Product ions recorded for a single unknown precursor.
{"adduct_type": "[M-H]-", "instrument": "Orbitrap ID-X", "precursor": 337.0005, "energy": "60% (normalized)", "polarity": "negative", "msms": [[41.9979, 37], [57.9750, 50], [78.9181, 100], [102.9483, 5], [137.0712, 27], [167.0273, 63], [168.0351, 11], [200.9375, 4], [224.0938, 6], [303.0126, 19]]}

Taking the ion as [M-H]-, the neutral mass is 337.0005 + 1.0073 = 338.0078 Da.
Elemental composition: C14H15BrN2OS, -3.2 ppm, RDBE 8.
Subformula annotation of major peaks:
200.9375 C7H6BrS-, loss of C7H8N2O
168.0351 C7H8N2OS-, loss of C7H6Br
167.0273 C7H7N2OS-, loss of C7H7Br
137.0712 C7H9N2O-, loss of C7H5BrS
78.9181 Br-, loss of C14H14N2OS; bromide
41.9979 CNO-, loss of C13H14BrNS; cyanate
Hence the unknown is CCc1c(C)[nH]c(SCc2ccc(Br)cc2)nc1=O, corresponding to C14H15BrN2OS.
